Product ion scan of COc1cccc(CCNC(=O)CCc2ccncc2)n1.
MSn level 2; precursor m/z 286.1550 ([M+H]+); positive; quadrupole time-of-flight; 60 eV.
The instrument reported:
strong (>30%): 77.039 78.034 104.050 106.066
medium (5-30%): 79.055 80.050 92.050 93.058 121.053 124.076 136.076
weak (<5%): 108.045
